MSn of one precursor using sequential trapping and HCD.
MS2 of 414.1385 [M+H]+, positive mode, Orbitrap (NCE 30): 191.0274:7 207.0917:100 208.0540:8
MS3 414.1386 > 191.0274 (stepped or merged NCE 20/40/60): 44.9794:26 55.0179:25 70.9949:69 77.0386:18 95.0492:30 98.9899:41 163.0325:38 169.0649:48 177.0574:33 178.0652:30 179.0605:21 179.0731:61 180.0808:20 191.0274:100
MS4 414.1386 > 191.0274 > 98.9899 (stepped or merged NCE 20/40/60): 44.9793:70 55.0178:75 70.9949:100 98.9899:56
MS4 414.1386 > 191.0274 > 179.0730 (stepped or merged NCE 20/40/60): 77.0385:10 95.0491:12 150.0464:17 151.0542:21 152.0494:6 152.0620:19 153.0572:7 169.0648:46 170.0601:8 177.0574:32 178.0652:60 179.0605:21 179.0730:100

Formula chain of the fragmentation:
C23H20N5OS+ -(C14H13N3)-> C9H7N2OS+
formula	C23H19N5OS
smiles	O=C(Cc1csc(-n2cccc2)n1)NC(c1ccccc1)c1nc2ccccc2[nH]1
